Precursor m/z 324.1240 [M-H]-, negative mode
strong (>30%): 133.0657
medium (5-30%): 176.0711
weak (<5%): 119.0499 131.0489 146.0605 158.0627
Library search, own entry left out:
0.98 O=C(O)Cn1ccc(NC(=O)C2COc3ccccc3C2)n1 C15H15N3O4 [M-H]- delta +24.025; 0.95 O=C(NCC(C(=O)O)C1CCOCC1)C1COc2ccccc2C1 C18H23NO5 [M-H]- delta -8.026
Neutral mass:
325.1314
Which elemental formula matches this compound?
C19H19NO4
Which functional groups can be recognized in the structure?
carboxylic acid; amide; benzene ring
Library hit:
3-[(3,4-dihydro-2H-1-benzopyran-3-yl)formamido]-2-phenylpropanoic acid
Identify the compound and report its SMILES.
O=C(NCC(C(=O)O)c1ccccc1)C1COc2ccccc2C1
Instrument:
Bruker timsTOF Pro 2
Which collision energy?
40 eV
Collision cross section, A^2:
189.1
